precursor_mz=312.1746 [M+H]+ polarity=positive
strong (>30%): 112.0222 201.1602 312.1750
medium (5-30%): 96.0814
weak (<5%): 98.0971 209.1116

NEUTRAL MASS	311.1667
FORMULA	C15H25N3O2S
FRAGMENTS	201.1602 C10H21N2O2+; 112.0222 C5H6NS+; 98.0971 C6H12N+; 96.0814 C6H10N+
SMILES	CCOCC(=O)NC1CCN(Cc2cnc(C)s2)CC1C
INSTRUMENT	Bruker timsTOF Pro 2
COLLISION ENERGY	20 eV
CCS	180.0
